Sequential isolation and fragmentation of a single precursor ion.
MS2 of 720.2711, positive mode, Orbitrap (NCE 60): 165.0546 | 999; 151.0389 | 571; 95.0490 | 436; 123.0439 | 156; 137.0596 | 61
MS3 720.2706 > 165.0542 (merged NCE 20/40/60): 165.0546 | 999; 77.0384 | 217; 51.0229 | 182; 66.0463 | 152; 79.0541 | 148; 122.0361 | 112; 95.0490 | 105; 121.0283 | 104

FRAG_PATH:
C31H46NO18+ -(C22H37NO15)-> C9H9O3+
Precursor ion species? [M+NH4]+. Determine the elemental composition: C31H42O18. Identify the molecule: Neonuezhenide. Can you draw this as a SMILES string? C1(COC(=O)CC2C(C(=O)OC)=COC(OC3OC(CO)C(O)C(O)C3O)C2=CC)OC(OCCc2ccc(O)c(O)c2)C(O)C(O)C1O. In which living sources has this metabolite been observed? Ligustrum lucidum, Ligustrum japonicum.
